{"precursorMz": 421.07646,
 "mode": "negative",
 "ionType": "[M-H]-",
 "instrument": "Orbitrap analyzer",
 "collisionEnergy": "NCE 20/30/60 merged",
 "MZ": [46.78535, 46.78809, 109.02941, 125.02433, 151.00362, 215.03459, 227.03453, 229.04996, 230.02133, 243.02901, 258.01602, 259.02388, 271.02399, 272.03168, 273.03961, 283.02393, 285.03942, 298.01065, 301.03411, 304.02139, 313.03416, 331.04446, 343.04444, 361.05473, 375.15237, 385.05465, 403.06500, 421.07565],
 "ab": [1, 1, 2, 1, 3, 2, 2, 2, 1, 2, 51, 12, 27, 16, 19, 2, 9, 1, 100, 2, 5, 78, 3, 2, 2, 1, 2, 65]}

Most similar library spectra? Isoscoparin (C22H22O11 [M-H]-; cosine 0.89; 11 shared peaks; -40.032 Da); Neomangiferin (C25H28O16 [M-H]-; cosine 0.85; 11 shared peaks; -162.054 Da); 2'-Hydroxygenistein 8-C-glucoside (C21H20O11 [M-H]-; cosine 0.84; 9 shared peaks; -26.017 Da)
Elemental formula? C19H18O11
Class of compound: Benzopyrans / 1-benzopyrans
To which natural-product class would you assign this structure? Shikimates and Phenylpropanoids > Xanthones
Can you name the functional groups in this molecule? phenol, alcohol, benzene ring
Q: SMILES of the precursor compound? O=c1c2cc(O)c(O)cc2oc2c(C3OC(CO)C(O)C(O)C3O)c(O)cc(O)c12
Compound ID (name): Isomangiferin
Detected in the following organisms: Iris domestica, Mangifera indica, Hypericum sikokumontanum, Hypericum maculatum and others
